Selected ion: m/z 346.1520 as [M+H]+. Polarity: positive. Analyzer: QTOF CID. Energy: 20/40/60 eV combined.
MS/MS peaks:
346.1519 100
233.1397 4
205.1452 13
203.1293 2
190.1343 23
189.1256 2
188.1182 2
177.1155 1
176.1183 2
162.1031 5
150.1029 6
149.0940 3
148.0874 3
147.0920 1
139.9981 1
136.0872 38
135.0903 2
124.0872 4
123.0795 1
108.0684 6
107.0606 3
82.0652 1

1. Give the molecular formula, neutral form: C16H19N5O4
2. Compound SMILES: [N+](=O)([O-])c1ccc(C(=O)NC2CCN(c3cc(C)nc(C)n3)CC2)o1
